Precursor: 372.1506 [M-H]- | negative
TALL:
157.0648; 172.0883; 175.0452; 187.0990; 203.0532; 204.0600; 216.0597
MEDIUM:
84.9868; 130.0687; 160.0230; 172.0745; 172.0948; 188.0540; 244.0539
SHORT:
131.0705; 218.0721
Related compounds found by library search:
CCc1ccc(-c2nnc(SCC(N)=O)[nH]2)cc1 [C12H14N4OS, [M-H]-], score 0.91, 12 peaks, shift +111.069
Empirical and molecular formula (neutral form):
C18H23N5O2S
Assign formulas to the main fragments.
244.0539 C12H10N3OS-; 216.0597 C11H10N3S-; 204.0600 C10H10N3S-; 172.0883 C10H10N3-; 84.9868 C2HN2S-
Structure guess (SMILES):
CCc1ccc(-c2nnc(SCC(=O)NC(=O)NC3CCCC3)[nH]2)cc1
Instrument:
Bruker timsTOF Pro 2
Collision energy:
60 eV
Collision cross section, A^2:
201.6
